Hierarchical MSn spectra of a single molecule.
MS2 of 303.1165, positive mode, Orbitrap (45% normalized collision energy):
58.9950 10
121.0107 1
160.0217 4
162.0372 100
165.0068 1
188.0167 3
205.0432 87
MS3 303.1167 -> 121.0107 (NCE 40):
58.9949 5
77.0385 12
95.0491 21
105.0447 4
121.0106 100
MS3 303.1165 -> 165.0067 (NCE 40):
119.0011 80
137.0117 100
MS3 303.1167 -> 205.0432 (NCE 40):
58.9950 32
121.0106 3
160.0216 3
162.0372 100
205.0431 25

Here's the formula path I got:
C16H19N2O2S+ -(C6H10O)-> C10H9N2OS+
{"adduct": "[M+H]+", "formula": "C16H18N2O2S", "smiles": "CC1(NC(=O)c2cnc(-c3ccccc3)s2)CCOCC1"}
